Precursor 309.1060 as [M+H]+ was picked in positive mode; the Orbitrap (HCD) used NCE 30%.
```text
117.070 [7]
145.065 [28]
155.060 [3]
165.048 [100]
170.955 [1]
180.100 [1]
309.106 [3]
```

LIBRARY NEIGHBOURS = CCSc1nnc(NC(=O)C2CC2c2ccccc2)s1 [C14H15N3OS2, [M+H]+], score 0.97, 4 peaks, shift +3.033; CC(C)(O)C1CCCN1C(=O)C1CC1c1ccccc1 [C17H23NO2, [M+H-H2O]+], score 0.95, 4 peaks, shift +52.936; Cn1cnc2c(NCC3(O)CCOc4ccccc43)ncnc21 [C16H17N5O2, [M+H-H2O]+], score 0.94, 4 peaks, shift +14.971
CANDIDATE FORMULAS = C10H18ClFN6S (+0.3 ppm), C18H16N2OS (+1.3 ppm), C15H17FN2O2S (-2.4 ppm), C8H14F2N8OS (+2.6 ppm), C10H20N4O3S2 (+3.4 ppm); 28 CHNOPSFCl formulas within 5 ppm
FORMULA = C18H16N2OS
PRECURSOR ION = C18H17N2OS+
SMILES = Cc1ccc2nc(NC(=O)C3CC3c3ccccc3)sc2c1
